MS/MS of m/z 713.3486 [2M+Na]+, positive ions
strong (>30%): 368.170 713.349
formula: C17H23N5O3
fragments: 368.170 C17H23N5NaO3+
instrument: Bruker timsTOF Pro 2
collision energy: 20 eV
ccs: 287.2
